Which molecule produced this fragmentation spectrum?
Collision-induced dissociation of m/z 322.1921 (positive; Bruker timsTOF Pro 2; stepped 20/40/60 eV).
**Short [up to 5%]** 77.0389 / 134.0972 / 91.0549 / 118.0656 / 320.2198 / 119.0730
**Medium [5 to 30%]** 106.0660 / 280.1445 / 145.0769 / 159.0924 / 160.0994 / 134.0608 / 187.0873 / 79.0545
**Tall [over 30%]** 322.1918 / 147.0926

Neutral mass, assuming [M+H-H2O]+: 322.1921 + 17.0033 = 339.1954 Da.
Candidate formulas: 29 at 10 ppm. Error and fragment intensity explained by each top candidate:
C17H26FN3O3 -1.3 ppm, 84%
C11H27FN7O2P +1.8 ppm, 44%
C20H25N3O2 +2.1 ppm, 99%
C13H22FN9O +6.6 ppm, 91%
C17H29N3O2S -7.8 ppm, 84%
The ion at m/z 134.0608 discriminates the candidates: C20H25N3O2 gives C8H8NO+, while C13H22FN9O offers no subformula.
best_formula=C20H25N3O2 ppm_error=+2.1 rdbe=10
Identify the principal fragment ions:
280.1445 C17H18N3O+, loss of propene (C3H6)
160.0994 C10H12N2+, loss of C10H12NO
159.0924 C10H11N2+, loss of C10H13NO
147.0926 C9H11N2+, loss of C11H13NO
145.0769 C9H9N2+, loss of C11H15NO
134.0608 C8H8NO+, loss of C12H16N2
106.0660 C7H8N+, loss of C13H16N2O
Answer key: 2-[(2-acetamido-5-methylphenyl)amino]-N-phenyl-N-(propan-2-yl)acetamide (C20H25N3O2); SMILES CC(=O)Nc1ccc(C)cc1NCC(=O)N(c1ccccc1)C(C)C
